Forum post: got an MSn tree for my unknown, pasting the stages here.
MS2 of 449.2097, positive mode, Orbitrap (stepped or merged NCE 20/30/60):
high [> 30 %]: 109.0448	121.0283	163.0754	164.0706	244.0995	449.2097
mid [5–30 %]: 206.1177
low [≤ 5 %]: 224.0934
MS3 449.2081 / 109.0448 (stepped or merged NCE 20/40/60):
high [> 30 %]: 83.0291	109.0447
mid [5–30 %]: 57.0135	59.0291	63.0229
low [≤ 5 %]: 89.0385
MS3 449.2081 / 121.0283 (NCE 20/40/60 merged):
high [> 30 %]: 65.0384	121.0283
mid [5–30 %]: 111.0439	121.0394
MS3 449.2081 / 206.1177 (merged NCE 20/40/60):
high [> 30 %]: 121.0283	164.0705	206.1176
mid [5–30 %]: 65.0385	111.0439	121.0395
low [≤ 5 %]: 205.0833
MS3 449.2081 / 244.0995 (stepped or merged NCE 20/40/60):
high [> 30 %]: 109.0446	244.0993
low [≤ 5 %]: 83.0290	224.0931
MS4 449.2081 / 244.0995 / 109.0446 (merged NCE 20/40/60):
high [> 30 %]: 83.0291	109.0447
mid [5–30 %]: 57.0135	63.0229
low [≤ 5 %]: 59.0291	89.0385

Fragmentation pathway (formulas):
C24H26FN6O2+, minus C17H20N6O2 gives C7H6F+
C24H26FN6O2+, minus C17H21FN6 gives C7H5O2+
C24H26FN6O2+, minus C12H10FN5 gives C12H16NO2+
C24H26FN6O2+, minus C12H15NO2 gives C12H11FN5+, minus C5H5N5 gives C7H6F+
Q: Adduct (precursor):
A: [M+H]+
Q: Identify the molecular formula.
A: C24H25FN6O2
Q: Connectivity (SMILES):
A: CC(C)Oc1ccc(C(=O)NCCn2ncc3c(NCc4ccc(F)cc4)ncnc32)cc1
